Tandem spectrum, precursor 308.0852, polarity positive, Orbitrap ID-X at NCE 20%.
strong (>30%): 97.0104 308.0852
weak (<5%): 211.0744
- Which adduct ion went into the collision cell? [M+H]+
- MolecularFormula: C17H13N3OS
- Structure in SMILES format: c1cncc(-c2nc3cc(NCc4cccs4)ccc3o2)c1
